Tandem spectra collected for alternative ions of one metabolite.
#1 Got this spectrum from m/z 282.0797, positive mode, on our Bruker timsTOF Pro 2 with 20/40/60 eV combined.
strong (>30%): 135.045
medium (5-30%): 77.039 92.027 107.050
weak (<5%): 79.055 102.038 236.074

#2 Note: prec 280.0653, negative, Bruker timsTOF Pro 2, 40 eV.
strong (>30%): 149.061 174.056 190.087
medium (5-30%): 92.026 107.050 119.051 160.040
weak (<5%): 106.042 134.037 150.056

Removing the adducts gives 281.0724 from 282.0797 as [M+H]+, 281.0726 from 280.0653 as [M-H]-.
Question: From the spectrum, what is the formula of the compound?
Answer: C13H15NO4S
Question: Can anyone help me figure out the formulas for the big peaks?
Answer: from the [M-H]- precursor, 190.087 C11H12NO2-; 174.056 C10H8NO2-; 160.040 C9H6NO2-; 119.051 C8H7O-; 107.050 C7H7O-
Question: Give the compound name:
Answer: 3-(3-methoxybenzamido)thiolane-3-carboxylic acid
Question: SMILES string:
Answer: COc1cccc(C(=O)NC2(C(=O)O)CCSC2)c1
